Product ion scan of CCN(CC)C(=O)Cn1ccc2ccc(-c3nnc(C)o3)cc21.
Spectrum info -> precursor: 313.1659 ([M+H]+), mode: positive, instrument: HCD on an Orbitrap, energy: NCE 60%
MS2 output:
72.0803 6 C4H10N+
128.0490 15 C9H6N+
129.0568 19 C9H7N+
134.0595 18
143.0599 29
171.0549 38
212.0816 100 C12H10N3O+
257.1283 31
